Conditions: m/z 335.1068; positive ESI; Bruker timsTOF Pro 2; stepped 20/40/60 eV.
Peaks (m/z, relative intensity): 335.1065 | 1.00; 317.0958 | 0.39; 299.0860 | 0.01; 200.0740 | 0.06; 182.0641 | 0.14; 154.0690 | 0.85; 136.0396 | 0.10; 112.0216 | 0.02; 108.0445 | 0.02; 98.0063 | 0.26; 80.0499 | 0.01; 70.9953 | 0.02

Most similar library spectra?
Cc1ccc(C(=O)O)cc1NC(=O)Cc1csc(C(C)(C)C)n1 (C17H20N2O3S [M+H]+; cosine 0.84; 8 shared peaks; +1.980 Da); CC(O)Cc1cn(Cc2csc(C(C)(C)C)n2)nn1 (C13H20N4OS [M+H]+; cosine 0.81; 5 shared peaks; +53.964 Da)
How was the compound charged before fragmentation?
[M+H]+
Which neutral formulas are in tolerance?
C13H19FN2O5S (-1.0 ppm), C16H18N2O4S (+2.4 ppm), C16H19ClN4S (-7.1 ppm), C14H17F3N2O2S (+9.7 ppm); 89 CHNOPSFCl formulas within 10 ppm
Candidate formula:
C16H18N2O4S
Give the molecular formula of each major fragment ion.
317.0958 C16H17N2O3S+; 182.0641 C9H12NOS+; 154.0690 C8H12NS+; 136.0396 C7H6NO2+; 98.0063 C4H4NS+
Structure, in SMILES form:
C(C(=O)Nc1ccc(O)c(C(=O)O)c1)c1csc(C(C)(C)C)n1
